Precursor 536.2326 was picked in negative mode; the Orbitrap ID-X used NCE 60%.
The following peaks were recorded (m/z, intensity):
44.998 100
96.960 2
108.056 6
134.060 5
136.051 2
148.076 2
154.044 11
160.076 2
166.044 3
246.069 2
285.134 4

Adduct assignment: [M+HCOO]-. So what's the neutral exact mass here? 491.2355. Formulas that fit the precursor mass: C22H39ClF4NO2P (+0.2 ppm), C24H39F2NO3S2 (+0.9 ppm), C27H33N5O2S (-2.2 ppm), C16H38FN7O5S2 (-3.2 ppm), C24H34FN5O3S (-4.6 ppm); 96 CHNOPSFCl formulas within 5 ppm. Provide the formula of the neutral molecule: C27H33N5O2S. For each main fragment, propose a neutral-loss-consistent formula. 166.044 C7H8N3S-; 134.060 C8H8NO-; 108.056 C5H6N3-. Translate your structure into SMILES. COc1ccccc1N1CCN(c2cc(SCC(=O)NC(C)CCc3ccccc3)ncn2)CC1. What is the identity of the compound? 2-({6-[4-(2-METHOXYPHENYL)PIPERAZIN-1-YL]PYRIMIDIN-4-YL}SULFANYL)-N-(4-PHENYLBUTAN-2-YL)ACETAMIDE.
